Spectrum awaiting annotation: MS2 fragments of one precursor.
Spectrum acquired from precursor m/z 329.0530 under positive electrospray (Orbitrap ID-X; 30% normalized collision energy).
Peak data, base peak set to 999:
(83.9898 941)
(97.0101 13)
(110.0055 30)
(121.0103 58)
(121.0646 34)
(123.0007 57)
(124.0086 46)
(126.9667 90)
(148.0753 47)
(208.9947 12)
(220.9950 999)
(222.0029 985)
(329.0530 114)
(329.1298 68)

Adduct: [M+H]+
Formula: C15H12N4OS2
Groups: benzene ring, thiophene
Smiles: Cc1ccc(OCc2nnc3sc(-c4cccs4)nn23)cc1
